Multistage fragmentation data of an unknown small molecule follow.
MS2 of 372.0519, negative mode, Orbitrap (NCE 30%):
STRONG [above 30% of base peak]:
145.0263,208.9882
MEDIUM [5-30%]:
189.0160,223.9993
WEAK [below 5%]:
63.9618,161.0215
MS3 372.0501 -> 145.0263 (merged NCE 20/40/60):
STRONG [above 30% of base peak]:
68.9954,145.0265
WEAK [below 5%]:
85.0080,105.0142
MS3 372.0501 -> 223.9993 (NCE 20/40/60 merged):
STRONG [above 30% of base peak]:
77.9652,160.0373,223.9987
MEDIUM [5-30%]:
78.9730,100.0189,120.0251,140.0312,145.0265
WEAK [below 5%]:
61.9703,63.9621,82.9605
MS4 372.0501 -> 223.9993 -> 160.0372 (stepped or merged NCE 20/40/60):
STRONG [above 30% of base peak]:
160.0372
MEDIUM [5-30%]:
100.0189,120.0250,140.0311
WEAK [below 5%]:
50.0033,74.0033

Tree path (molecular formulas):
C16H13F3NO4S- -(C9H9NO4S)-> C7H4F3-
Q: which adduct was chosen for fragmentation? [M-H]-. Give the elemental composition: C16H14F3NO4S. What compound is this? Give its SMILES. O=C(O)C(Cc1ccccc1)NS(=O)(=O)c1ccccc1C(F)(F)F.
